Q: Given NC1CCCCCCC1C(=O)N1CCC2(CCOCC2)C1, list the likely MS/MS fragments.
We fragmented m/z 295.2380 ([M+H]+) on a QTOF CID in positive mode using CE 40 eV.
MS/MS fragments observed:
[79.055, 2% (C6H7+); 81.070, 3% (C6H9+); 91.055, 3% (C7H7+); 93.070, 2% (C7H9+); 95.086, 3% (C7H11+); 109.102, 6% (C8H13+); 138.092, 7% (C8H12NO+); 142.123, 100% (C8H16NO+); 154.123, 9% (C9H16NO+); 168.102, 5% (C9H14NO2+); 278.212, 7% (C17H28NO2+); 295.239, 3% (C17H31N2O2+)]
